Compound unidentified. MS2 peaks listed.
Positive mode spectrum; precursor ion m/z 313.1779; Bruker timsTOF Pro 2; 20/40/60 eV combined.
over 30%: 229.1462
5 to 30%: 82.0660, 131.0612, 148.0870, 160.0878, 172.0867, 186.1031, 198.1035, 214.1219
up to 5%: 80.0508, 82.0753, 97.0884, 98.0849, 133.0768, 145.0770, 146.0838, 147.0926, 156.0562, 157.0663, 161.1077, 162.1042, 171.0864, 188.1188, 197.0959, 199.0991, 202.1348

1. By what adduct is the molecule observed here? [M+H]+
2. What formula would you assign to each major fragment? 229.1462 C13H17N4+; 186.1031 C11H12N3+; 131.0612 C8H7N2+
3. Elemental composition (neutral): C16H20N6O
4. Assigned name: 4,6-dimethyl-2-[4-methyl-3-(3-methyl-1,2,4-oxadiazol-5-yl)piperazin-1-yl]pyridine-3-carbonitrile
5. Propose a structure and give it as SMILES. N#Cc1c(C)cc(C)nc1N1CCN(C)C(c2nc(C)no2)C1
